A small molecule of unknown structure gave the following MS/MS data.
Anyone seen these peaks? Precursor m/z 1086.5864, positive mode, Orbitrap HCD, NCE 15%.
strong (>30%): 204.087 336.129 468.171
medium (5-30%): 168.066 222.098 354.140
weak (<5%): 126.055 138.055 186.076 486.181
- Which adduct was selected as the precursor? [M+H]+
- Neutral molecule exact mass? 1085.5771
- Annotated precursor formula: C54H88NO21+
- Main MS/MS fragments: 468.171 C18H30NO13+, 204.087 C8H14NO5+
- What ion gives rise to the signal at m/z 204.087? C8H14NO5+
- Neutral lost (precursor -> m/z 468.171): C36H58O8
- Telltale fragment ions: 204.087 = HexNAc oxonium
- What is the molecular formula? C54H87NO21
- In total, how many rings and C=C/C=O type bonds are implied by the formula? 12
- Chemical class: Lipids and lipid-like molecules > Prenol lipids > Terpene glycosides
- Which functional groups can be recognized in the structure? ester, amide, alcohol, glycoside
- Output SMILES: CC(=O)NC1C(OC2CCC3(C)C(CCC4(C)C3CC=C3C5CC(C)(C)CCC5(C(=O)OC5OC(CO)C(O)C(O)C5O)CCC34C)C2(C)C)OC(COC2OCC(O)C(O)C2OC2OCC(O)C(O)C2O)C(O)C1O
